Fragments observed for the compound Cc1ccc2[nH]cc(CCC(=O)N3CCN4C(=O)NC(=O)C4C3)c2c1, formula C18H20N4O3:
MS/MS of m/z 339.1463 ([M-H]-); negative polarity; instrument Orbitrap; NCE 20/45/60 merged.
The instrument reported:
41.9982 32
58.0295 3
83.0611 3
111.0197 30
125.0353 7
137.0353 6
154.0619 6
196.0722 25
268.1450 2
339.1459 100
